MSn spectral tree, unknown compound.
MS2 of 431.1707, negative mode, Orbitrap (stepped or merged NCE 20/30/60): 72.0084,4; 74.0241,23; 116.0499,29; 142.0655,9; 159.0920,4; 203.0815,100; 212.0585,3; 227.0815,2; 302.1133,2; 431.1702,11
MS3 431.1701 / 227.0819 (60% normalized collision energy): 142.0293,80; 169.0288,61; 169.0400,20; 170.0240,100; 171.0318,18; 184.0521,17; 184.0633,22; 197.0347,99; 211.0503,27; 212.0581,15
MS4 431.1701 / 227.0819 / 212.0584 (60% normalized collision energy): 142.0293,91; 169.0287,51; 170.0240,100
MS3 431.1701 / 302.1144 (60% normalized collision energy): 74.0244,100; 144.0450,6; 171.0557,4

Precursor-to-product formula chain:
C24H23N4O4-, minus C11H12N2O2 gives C13H11N2O2-, minus CH3 gives C12H8N2O2-
C24H23N4O4-, minus C9H7N gives C15H16N3O4-
1. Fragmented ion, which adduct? [M-H]-
2. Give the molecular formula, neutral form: C24H24N4O4
3. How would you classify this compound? Carboxylic acids and derivatives
4. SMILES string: c12ccccc1[nH]cc2CC(NC(=O)Cc1c(-c2ccc(OC)cc2)n[nH]c1C)C(=O)O
